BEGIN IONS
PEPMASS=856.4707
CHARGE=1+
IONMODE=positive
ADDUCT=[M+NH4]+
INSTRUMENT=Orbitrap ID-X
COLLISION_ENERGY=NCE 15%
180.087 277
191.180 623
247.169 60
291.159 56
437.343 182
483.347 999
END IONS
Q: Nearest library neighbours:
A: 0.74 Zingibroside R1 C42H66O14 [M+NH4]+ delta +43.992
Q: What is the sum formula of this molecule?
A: C43H66O16
Q: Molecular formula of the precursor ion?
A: C43H70NO16+
Q: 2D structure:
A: COC(=O)C1(C)CCC2(C(=O)OC3OC(CO)C(O)C(O)C3O)CCC3(C)C(=CCC4C5(C)CCC(OC6OC(C(=O)O)C(O)C(O)C6O)C(C)(C)C5CCC43C)C2C1
Q: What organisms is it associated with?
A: Talinum fruticosum, Chenopodium quinoa
